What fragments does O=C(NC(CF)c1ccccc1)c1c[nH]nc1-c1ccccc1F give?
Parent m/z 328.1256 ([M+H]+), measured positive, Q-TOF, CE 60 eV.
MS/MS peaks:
moderate (5 to 30%): 116.0500 122.0404 133.0454 134.0413 162.0357. intense (over 30%): 77.0386 103.0545 189.0464.
Ion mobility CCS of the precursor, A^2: 167.0
